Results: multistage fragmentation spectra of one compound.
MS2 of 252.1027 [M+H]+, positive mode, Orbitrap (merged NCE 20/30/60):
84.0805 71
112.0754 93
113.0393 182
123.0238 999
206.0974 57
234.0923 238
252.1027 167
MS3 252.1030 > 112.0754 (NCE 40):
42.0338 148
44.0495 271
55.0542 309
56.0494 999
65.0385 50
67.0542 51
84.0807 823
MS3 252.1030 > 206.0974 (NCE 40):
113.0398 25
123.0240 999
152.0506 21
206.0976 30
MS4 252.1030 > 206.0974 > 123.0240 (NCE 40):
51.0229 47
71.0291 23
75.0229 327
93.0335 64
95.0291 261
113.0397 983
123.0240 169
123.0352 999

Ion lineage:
C13H15FNO3+ -(C7H5FO2)-> C6H10NO+
C13H15FNO3+ -(CH2O2)-> C12H13FNO+ -(C5H9N)-> C7H4FO+
formula: C13H14FNO3
smiles: O=C(O)C1CCCN(C(=O)c2ccc(F)cc2)C1
